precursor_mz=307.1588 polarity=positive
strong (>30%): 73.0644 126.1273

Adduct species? [M+H-H2O]+
Formula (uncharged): C15H24N4O2S
Formula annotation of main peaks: 126.1273 C8H16N+
Q: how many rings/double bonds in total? 6
Canonical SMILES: C1CC1c1nc([S+]([O-])CC(=O)NC2CCCC(C)C2C)n[nH]1
Instrument: Orbitrap ID-X
Collision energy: NCE 20/30/60 merged
